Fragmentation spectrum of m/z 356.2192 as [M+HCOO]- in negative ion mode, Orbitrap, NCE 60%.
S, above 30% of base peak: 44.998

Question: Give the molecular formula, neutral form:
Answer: C16H29N3O3
Question: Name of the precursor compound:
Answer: 3-[1-(3-methylbutanoyl)piperidin-4-yl]-1-(oxan-4-yl)urea
Question: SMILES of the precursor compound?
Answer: CC(C)CC(=O)N1CCC(NC(=O)NC2CCOCC2)CC1
